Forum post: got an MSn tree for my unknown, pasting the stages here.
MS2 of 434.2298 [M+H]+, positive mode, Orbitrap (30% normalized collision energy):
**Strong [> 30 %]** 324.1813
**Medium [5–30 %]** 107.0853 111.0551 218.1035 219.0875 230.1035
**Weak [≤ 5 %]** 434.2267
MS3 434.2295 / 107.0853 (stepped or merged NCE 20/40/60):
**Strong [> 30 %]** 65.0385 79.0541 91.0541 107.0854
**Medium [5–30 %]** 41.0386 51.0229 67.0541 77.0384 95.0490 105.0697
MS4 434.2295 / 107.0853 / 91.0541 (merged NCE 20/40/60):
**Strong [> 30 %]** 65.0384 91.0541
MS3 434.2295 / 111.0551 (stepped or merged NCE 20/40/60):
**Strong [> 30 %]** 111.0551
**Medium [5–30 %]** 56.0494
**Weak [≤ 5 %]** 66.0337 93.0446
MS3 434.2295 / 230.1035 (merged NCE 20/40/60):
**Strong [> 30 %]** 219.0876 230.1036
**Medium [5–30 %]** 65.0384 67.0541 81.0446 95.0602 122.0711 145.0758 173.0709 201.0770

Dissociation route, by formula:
C23H28N7O2+, minus C15H17N7O2 gives C8H11+, minus CH4 gives C7H7+
C23H28N7O2+, minus C18H21N5O gives C5H7N2O+
C23H28N7O2+, minus C12H16N2O gives C11H12N5O+
Predicted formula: C23H27N7O2
Structure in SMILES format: Cc1cnc(OCC23CCCC2CN(C(=O)c2ccc(-n4nc(C)cc4C)nn2)C3)nc1
